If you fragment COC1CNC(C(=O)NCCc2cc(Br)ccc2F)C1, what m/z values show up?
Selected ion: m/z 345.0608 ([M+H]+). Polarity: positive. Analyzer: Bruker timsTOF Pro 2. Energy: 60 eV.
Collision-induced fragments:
68.0502 [100%] = C4H6N+
96.0374 [7%] = C6H5F+
100.0759 [75%] = C5H10NO+
101.0397 [5%]
102.0470 [5%]
121.0447 [6%] = C8H6F+
122.0535 [46%] = C8H7F+
200.9719 [13%] = C8H7BrF+
